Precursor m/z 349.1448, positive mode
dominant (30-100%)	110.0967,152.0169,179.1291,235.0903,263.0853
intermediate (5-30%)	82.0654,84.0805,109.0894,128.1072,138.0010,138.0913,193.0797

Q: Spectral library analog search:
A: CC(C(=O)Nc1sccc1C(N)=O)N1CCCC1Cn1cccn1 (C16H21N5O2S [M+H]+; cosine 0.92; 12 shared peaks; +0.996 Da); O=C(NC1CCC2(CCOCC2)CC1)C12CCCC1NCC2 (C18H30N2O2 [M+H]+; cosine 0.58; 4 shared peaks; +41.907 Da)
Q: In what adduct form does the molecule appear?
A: [M+H]+
Q: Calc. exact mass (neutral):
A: 348.1368
Q: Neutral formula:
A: C15H20N6O2S
Q: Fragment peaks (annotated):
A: 263.0853 C13H15N2O2S+; 235.0903 C12H15N2OS+; 179.1291 C9H15N4+; 152.0169 C7H6NOS+; 110.0967 C7H12N+
Q: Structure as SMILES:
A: c1(NC(=O)C(C)N2CCCC2Cn2cncn2)sccc1C(N)=O
Q: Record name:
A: 2-(2-{2-[(1H-1,2,4-triazol-1-yl)methyl]pyrrolidin-1-yl}propanamido)thiophene-3-carboxamide
Q: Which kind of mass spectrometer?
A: Bruker timsTOF Pro 2
Q: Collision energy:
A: 40 eV
Q: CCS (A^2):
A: 182.2
